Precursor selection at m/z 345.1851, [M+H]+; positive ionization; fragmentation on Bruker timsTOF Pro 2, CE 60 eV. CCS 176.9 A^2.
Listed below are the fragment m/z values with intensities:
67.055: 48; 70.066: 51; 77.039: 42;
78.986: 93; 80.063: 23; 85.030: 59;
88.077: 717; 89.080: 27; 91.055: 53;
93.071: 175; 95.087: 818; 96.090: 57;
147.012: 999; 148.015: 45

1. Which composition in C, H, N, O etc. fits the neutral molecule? C16H28N2O4S
2. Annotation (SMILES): O=S(C)(=O)C1(C(=O)NCC2(N3CCOCC3)CCCCC2)CC1
